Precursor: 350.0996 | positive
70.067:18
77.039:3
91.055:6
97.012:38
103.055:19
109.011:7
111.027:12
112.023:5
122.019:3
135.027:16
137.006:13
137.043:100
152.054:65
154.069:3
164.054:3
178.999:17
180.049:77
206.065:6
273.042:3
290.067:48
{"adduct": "[M+H]+", "neutral_mass": "349.0919", "formula": "C16H19N3O2S2", "fragments": "180.049 C9H10NOS+, 152.054 C8H10NS+, 137.043 C8H9S+", "name": "[3-oxo-1-(thiophen-2-yl)-3-[2-(thiophen-2-yl)pyrrolidin-1-yl]propyl]urea", "smiles": "NC(=O)NC(CC(=O)N1CCCC1c1cccs1)c1cccs1", "instrument": "Bruker timsTOF Pro 2", "collision_energy": "20/40/60 eV combined", "ccs": "178.8"}
